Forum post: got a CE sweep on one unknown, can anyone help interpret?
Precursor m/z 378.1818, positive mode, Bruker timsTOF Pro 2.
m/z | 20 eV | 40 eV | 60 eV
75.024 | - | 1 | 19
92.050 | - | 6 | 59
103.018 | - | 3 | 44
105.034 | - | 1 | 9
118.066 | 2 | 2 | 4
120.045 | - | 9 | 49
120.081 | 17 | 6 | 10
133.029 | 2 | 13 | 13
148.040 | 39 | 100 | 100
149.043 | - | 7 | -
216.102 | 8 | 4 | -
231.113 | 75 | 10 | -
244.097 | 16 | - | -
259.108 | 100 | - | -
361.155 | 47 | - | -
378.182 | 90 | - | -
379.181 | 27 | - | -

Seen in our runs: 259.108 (C14H15N2O3+) tops the low-energy scan, 148.040 (C8H6NO2+) tops the high-energy scan.
adduct: [M+H]+
fragments: 361.155 C22H21N2O3+, 259.108 C14H15N2O3+, 244.097 C14H14NO3+, 231.113 C13H15N2O2+, 148.040 C8H6NO2+, 133.029 C8H5O2+, 120.081 C8H10N+, 120.045 C7H6NO+
formula: C22H23N3O3
smiles: NC(=O)c1cccc(C(=O)N2CCC(C(=O)N3CCc4ccccc43)CC2)c1
name: 3-[4-(2,3-dihydro-1H-indole-1-carbonyl)piperidine-1-carbonyl]benzamide
